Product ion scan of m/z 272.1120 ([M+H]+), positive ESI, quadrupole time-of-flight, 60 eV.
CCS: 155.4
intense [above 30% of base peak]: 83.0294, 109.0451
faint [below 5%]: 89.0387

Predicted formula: C13H18FNO2S
Interpreted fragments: 109.0451 C7H6F+, 89.0387 C7H5+
Do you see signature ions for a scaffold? 109.0451 = fluorobenzyl
Identify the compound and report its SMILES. CCN(Cc1ccccc1F)C1CCS(=O)(=O)C1
